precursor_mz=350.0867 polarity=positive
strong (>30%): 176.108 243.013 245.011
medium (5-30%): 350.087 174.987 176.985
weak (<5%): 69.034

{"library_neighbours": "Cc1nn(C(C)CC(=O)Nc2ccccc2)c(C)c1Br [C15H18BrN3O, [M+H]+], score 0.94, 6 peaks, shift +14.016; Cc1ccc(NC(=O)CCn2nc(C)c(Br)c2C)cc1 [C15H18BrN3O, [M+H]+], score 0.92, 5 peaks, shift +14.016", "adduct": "[M+H]+", "formula": "C16H20BrN3O", "precursor_ion": "C16H21BrN3O+", "fragments": "243.013 C9H12BrN2O+, 176.108 C11H14NO+, 174.987 C5H8BrN2+", "smiles": "Cc1ccc(NC(=O)CC(C)n2nc(C)c(Br)c2C)cc1", "instrument": "Bruker timsTOF Pro 2", "collision_energy": "20 eV", "ccs": "178.7"}
